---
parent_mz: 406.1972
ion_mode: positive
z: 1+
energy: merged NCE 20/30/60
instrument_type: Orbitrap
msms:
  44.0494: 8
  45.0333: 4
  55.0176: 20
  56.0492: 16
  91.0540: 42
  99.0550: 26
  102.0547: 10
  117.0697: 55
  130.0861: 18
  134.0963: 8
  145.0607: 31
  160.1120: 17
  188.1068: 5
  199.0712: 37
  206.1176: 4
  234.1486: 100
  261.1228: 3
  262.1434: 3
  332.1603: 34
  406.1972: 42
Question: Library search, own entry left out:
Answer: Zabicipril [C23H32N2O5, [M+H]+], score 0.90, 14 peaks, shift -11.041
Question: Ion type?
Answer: [M+H]+
Question: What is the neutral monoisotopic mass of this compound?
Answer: 405.1900
Question: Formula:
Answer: C20H27N3O6
Question: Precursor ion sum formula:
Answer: C20H28N3O6+
Question: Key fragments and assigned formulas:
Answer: 234.1486 C14H20NO2+, 117.0697 C9H9+, 91.0540 C7H7+
Question: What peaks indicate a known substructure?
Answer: 91.0540 = benzyl/tropylium
Question: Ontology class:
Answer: Amino acids, peptides, and analogues
Question: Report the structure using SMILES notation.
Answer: CCOC(=O)C(CCc1ccccc1)NC(C)C(=O)N1C(=O)N(C)CC1C(=O)O
Question: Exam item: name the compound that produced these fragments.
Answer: imidapril
